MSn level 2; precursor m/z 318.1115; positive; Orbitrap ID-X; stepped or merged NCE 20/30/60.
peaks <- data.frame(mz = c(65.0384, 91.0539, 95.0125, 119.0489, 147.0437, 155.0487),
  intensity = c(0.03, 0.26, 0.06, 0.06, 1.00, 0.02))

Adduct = [M+H]+
Formula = C20H15NO3
Smiles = O=C(NCc1ccc(-c2ccoc2)o1)c1cccc2ccccc12
